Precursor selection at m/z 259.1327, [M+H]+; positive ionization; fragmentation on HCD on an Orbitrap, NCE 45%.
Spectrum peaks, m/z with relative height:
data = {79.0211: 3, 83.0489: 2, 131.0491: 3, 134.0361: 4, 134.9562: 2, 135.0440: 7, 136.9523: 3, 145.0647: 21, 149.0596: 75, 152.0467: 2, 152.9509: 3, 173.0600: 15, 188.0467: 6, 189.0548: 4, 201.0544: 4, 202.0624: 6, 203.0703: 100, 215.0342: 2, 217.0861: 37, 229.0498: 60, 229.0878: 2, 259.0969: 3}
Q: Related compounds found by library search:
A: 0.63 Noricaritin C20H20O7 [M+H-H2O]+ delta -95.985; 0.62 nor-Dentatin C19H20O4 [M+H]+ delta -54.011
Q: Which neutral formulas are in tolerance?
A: C14H20F2S (+0.2 ppm), C16H18O3 (-0.7 ppm), C7H20FN4O3P (-1.1 ppm), C9H18N6OS (-3.3 ppm), C10H19N4O2P (+3.3 ppm); 10 CHNOPSFCl formulas within 5 ppm
Q: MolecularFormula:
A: C16H18O3
Q: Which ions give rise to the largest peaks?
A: 217.0861 C13H13O3+; 149.0596 C9H9O2+; 145.0647 C10H9O+
Q: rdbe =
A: 8
Q: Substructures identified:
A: methoxy; benzene ring
Q: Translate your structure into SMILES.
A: C=CC(C)(C)c1c(OC)oc2cccc(C)c2c1=O
